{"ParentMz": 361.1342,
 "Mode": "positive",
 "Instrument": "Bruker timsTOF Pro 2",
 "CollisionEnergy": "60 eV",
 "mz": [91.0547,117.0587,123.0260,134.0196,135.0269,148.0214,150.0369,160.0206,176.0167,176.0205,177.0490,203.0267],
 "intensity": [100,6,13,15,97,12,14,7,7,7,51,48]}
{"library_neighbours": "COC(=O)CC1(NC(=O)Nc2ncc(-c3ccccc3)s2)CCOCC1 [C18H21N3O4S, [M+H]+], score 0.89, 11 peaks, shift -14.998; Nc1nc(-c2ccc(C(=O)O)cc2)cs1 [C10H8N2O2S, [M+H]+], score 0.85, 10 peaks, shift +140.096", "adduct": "[M+H]+", "candidate_formulas": "C13H20N4O8 (-3.3 ppm), C17H20N4O3S (+3.6 ppm), C12H26FN2O5PS (-4.1 ppm), C11H20ClF3N6O2 (-5.3 ppm), C14H22ClFN6S (-8.3 ppm); 93 CHNOPSFCl formulas within 10 ppm", "formula": "C17H20N4O3S", "smiles": "COC(=O)N1CCC(NC(=O)Nc2nc(-c3ccccc3)cs2)CC1"}
